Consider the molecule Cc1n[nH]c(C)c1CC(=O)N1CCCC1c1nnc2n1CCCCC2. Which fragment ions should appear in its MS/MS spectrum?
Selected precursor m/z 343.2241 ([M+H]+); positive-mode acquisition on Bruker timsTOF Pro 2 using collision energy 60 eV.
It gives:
strong (>30%): 109.0771 [C6H9N2+] 138.1034 [C7H12N3+]
medium (5-30%): 70.0665 [C4H8N+] 83.0489 [C5H7O+] 96.0567 [C4H6N3+] 134.0722 [C7H8N3+] 137.0720 [C7H9N2O+] 190.1347 [C11H16N3+]
